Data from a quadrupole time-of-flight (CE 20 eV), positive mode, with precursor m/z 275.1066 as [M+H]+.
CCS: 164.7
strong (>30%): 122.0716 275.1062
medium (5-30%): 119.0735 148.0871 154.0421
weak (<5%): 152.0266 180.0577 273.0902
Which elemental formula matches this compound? C14H15ClN4
Does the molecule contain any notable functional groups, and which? aniline nitrogen, benzene ring, piperazine, aryl chloride
Annotation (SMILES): Clc1cccc(N2CCN(c3cnccn3)CC2)c1
